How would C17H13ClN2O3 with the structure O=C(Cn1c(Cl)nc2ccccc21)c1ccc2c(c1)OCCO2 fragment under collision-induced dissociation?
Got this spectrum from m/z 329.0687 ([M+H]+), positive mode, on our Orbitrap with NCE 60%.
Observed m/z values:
MZ: 265.0975, 237.0660, 209.0710, 153.0211, 149.0593, 131.0601, 131.0488, 123.0437, 121.0644, 105.0444, 105.0331, 103.0538, 95.0488, 93.0695, 91.0538, 77.0382
height: 24, 60, 59, 24, 999, 22, 44, 168, 184, 27, 58, 38, 67, 87, 82, 41
